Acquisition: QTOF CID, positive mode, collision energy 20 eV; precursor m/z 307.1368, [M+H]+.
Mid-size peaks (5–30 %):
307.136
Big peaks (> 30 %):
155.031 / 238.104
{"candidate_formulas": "C10H22N6OS2 (-0.4 ppm), C15H16F2N4O (+1.0 ppm), C17H20ClFN2 (-1.2 ppm), C7H20F2N6O3S (+3.1 ppm), C15H21F3OS (+9.8 ppm); 35 CHNOPSFCl formulas within 10 ppm", "formula": "C15H16F2N4O", "rdbe": "9", "smiles": "Cc1cc(C(=O)N2CCCC(n3ccnn3)C2)c(F)cc1F"}
